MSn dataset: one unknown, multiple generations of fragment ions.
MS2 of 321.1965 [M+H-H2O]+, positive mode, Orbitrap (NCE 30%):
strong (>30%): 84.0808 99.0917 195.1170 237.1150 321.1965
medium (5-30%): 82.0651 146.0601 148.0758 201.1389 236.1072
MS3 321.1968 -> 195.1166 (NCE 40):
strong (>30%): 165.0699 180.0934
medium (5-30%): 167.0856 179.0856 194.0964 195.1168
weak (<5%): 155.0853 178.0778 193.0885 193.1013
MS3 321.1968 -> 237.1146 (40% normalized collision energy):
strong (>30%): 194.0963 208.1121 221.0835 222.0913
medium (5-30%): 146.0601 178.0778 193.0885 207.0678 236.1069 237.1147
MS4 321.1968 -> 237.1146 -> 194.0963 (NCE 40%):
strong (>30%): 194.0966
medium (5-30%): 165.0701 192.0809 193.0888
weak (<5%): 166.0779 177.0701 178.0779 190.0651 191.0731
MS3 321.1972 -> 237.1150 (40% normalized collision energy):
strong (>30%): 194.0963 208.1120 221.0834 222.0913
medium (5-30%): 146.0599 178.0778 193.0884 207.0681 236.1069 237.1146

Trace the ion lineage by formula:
C21H25N2O+ -(C6H10N2O)-> C15H15+
C21H25N2O+ -(C5H10N)-> C16H15NO+ -(C2H3O)-> C14H12N+
Formula	C21H26N2O2
Smiles	Cc1cccc(C(O)(C(=O)NN2CCCCC2)c2cccc(C)c2)c1
Name	2-hydroxy-2,2-bis(3-methylphenyl)-N-(1-piperidinyl)acetamide
